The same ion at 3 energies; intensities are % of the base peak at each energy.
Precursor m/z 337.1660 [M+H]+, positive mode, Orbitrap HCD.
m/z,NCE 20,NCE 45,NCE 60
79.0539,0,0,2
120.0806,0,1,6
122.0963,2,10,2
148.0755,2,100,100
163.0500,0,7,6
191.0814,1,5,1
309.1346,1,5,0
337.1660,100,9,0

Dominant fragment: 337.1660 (C19H21N4O2+) at low energy, 148.0755 (C9H10NO+) at high energy.
{"formula": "C19H20N4O2", "smiles": "CN(C)c1ccc(C(=O)Nc2ccc3c(=O)n(CC)cnc3c2)cc1", "name": "4-(dimethylamino)-N-(3-ethyl-4-oxo-3,4-dihydroquinazolin-7-yl)benzamide"}
